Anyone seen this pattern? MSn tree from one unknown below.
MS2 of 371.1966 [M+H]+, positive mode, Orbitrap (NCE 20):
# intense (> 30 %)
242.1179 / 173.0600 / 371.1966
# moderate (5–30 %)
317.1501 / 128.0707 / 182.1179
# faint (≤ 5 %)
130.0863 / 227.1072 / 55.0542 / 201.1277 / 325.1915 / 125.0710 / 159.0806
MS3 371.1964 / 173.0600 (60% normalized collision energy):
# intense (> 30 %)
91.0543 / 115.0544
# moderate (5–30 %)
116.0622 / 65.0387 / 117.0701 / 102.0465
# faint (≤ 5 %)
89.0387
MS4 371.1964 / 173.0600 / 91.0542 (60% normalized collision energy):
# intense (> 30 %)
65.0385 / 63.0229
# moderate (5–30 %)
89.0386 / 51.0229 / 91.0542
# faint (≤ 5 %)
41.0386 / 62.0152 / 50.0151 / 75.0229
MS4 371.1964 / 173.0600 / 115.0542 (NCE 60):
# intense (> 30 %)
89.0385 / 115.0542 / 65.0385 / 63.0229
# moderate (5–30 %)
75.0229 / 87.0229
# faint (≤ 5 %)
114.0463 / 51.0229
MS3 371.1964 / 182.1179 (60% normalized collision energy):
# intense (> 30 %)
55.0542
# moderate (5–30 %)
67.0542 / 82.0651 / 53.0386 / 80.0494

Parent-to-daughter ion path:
C21H27N2O4+, minus C10H18N2O2 gives C11H9O2+, minus C4H2O2 gives C7H7+
C21H27N2O4+, minus C10H18N2O2 gives C11H9O2+, minus C2H2O2 gives C9H7+
C21H27N2O4+, minus C11H11NO2 gives C10H16NO2+
Formula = C21H26N2O4
Smiles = Cc1cc2occ(C(=O)NC3CC(N(CC(=O)O)CC4CC4)C3)c2cc1C
